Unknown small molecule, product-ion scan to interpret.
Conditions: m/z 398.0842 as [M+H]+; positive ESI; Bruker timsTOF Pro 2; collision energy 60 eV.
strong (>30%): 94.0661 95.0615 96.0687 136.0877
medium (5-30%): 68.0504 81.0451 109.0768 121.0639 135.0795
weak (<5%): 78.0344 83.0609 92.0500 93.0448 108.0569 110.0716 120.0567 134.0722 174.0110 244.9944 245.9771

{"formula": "C19H16ClN5OS", "smiles": "Cn1nc(C2CC2)nc1Cn1cnc2cc(-c3ccc(Cl)cc3)sc2c1=O"}
